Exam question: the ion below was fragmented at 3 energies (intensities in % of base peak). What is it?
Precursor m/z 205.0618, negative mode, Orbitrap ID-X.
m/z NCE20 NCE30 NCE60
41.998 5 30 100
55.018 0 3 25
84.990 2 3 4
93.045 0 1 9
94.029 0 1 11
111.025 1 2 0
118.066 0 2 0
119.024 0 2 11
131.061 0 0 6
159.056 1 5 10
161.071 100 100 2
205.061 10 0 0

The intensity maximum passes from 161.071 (C9H9N2O-) at low energy to 41.998 (CNO-) at high energy.
adduct	[M-H]-
fragments	161.071 C9H9N2O-, 119.024 C6H3N2O-, 94.029 C5H4NO-, 55.018 C3H3O-, 41.998 CNO-
formula	C10H10N2O3
smiles	CC1(C(=O)O)CC(=O)N=C2C=CC=CN21
